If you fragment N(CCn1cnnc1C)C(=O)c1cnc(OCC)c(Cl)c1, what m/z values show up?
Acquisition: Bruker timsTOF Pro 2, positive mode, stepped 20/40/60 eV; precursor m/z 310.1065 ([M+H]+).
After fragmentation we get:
# major [> 30 %]
155.9854 [C6H3ClNO2+], 199.0276 [C8H8ClN2O2+], 227.0589 [C10H12ClN2O2+]
# moderate [5–30 %]
72.9839, 127.9903 [C5H3ClNO+], 184.0167 [C8H7ClNO2+]
# minor [≤ 5 %]
99.9951 [C4H3ClN+]
Ion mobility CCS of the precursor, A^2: 176.8
